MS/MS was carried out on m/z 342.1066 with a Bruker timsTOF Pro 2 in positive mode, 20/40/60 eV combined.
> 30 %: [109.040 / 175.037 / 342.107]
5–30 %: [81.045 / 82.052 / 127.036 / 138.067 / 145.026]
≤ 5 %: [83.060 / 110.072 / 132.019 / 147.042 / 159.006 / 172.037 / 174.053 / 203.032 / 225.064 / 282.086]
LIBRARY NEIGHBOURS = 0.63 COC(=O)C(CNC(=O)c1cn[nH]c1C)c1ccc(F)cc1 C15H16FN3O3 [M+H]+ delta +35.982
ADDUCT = [M+H]+
NEUTRAL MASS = 341.0987
FORMULA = C15H14F3N3O3
SMILES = COC(=O)C(c1cc(F)c(F)c(F)c1)N(C)C(=O)c1ccnn1C
NAME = methyl 2-[N-methyl-1-(1-methyl-1H-pyrazol-5-yl)formamido]-2-(3,4,5-trifluorophenyl)acetate
